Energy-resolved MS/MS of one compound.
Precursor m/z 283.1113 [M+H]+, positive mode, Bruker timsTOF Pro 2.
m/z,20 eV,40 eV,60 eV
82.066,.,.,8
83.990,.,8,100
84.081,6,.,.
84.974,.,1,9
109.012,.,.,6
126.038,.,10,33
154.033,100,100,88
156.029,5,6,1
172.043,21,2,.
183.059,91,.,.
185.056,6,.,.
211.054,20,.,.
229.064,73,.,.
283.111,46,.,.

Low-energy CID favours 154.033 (C7H8NOS+), whereas high-energy CID favours 83.990 (C3H2NS+).
Fragments: 229.064 C9H13N2O3S+; 211.054 C9H11N2O2S+; 183.059 C8H11N2OS+; 154.033 C7H8NOS+; 126.038 C6H8NS+; 83.990 C3H2NS+
Formula: C13H18N2O3S
Smiles: CC(C)c1nc(C(=O)N(CC(=O)O)CC2CC2)cs1
